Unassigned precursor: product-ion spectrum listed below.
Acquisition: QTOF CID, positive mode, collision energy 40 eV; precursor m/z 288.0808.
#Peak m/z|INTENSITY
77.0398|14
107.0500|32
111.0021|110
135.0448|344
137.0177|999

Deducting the [M+H]+ adduct from the precursor gives 288.0808 - 1.0073 = 287.0735 Da.
Of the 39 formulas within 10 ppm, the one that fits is C14H13N3O2S (+2.4 ppm, RDBE 10).
Subformula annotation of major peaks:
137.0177 C6H5N2S+, loss of C8H9NO2
135.0448 C8H7O2+, loss of C6H7N3S
107.0500 C7H7O+, loss of C7H7N3OS
The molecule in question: 2-hydroxy-N-({imidazo[2,1-b][1,3]thiazol-6-yl}methyl)-4-methylbenzamide (C14H13N3O2S), SMILES Cc1ccc(C(=O)NCc2cn3ccsc3n2)c(O)c1.
